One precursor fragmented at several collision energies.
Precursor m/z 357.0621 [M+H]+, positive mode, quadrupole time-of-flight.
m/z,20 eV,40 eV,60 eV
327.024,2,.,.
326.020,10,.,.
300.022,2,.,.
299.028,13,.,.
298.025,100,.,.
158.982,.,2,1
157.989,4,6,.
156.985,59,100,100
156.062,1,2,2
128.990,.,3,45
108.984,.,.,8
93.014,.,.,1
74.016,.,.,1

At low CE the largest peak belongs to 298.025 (C14H8ClF3NO+); by high CE, 156.985 (C7H3ClFO+) is largest.
{"fragments": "326.020 C15H8ClF3NO2+; 298.025 C14H8ClF3NO+; 156.985 C7H3ClFO+", "formula": "C16H12ClF3N2O2", "smiles": "CNC(=O)C(NC(=O)c1ccc(Cl)cc1F)c1ccc(F)c(F)c1"}
